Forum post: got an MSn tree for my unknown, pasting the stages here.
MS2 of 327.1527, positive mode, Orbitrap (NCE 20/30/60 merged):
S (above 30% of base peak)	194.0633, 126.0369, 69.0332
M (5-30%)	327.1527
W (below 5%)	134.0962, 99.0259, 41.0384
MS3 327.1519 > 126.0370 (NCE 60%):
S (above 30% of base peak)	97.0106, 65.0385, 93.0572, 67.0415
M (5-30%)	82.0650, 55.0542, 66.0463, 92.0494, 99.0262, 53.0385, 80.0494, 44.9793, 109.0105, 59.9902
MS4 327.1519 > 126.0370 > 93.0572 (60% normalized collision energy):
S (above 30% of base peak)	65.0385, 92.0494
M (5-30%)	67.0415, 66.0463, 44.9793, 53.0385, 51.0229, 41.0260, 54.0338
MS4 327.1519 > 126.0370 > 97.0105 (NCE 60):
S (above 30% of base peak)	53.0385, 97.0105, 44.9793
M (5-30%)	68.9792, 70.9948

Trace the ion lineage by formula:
C19H23N2OS+ -(C13H15NO)-> C6H8NS+ -(HS)-> C6H7N+
C19H23N2OS+ -(C13H15NO)-> C6H8NS+ -(CH3N)-> C5H5S+
Identify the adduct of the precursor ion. [M+H]+. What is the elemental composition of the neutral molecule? C19H22N2OS. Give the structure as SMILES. O=C(NCC(c1ccsc1)N1CCc2ccccc2C1)C1CC1.
